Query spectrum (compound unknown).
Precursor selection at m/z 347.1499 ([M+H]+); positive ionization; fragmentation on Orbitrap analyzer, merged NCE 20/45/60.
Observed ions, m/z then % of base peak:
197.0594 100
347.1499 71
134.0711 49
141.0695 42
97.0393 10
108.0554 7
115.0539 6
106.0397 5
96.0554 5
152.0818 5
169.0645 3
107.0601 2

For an [M+H]+ ion, the uncharged species has mass 347.1499 - 1.0073 = 346.1426 Da.
Searched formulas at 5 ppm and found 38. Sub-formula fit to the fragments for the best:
C10H16F2N10O2 +0.1 ppm, 100%
C20H18N4O2 -1.0 ppm, 100%
C11H20FN8O2P -1.3 ppm, 100%
C13H18N10S -3.0 ppm, 93%
C17H19FN4O3 -4.3 ppm, 100%
Coverage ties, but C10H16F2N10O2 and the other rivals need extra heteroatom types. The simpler C20H18N4O2 is right (-1.0 ppm; RDBE 14).
Proposed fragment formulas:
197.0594 C13H9O2+, loss of C7H10N4
141.0695 C11H9+, loss of C9H10N4O2
134.0711 C7H8N3+, loss of C13H11NO2
108.0554 C5H6N3+, loss of C15H13NO2
106.0397 C5H4N3+, loss of C15H15NO2
97.0393 C4H5N2O+, loss of C16H14N2O
96.0554 C4H6N3+, loss of C16H13NO2
All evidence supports C20H18N4O2 with the connectivity O=C(c1ccc(Oc2ccccc2)cc1)N1CC(Nc2ncccn2)C1.
